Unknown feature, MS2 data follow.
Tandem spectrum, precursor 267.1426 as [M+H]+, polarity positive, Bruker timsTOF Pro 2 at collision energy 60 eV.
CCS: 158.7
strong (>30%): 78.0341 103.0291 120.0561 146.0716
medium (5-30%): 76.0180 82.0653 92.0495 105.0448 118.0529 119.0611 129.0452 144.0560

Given [M+H]+, one obtains M = 267.1426 - 1.0073 = 266.1353 Da.
Formula: C13H16F2N4, +3.8 ppm, RDBE 7 (one of 14 candidates at 10 ppm).
Top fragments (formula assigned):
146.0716 C8H8N3+, loss of C5H9F2N
120.0561 C6H6N3+, loss of C7H11F2N
119.0611 C7H7N2+, loss of C6H10F2N2
103.0291 C6H3N2+, loss of C7H14F2N2
78.0341 C5H4N+, loss of C8H13F2N3
Structure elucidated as CC(F)(F)CN1CCN(c2ncccc2C#N)CC1; its formula is C13H16F2N4.
